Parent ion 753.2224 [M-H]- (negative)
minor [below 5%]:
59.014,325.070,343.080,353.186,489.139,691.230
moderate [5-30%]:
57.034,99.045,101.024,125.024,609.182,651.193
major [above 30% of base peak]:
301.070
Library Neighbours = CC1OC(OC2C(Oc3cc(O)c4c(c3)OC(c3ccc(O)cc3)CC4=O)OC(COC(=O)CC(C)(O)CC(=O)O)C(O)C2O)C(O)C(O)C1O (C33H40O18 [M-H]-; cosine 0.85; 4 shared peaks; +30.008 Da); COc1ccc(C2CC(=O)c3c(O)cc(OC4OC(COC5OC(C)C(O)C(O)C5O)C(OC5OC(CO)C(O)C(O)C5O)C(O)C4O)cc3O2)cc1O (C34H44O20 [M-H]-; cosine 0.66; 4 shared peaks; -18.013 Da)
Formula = C34H42O19
Class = Phenylpropanoids and polyketides > Flavonoids > Flavonoid glycosides
Smiles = COc1cc(C2CC(=O)c3c(O)cc(OC4OC(COC(=O)CC(C)(O)CC(=O)O)C(O)C(O)C4OC4OC(C)C(O)C(O)C4O)cc3O2)ccc1O
Instrument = Orbitrap ID-X
Collision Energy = NCE 30
